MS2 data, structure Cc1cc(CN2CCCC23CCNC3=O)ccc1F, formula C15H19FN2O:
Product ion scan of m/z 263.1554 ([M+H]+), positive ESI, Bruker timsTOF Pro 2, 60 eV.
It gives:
75.0236 = 2
77.0392 = 52
94.0656 = 3 "C6H8N+"
95.0296 = 5 "C6H4F+"
97.0452 = 14 "C6H6F+"
101.0389 = 6 "C8H5+"
102.0465 = 5 "C8H6+"
103.0548 = 39 "C8H7+"
121.0455 = 5 "C8H6F+"
123.0612 = 100 "C8H8F+"
CCS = 160.7
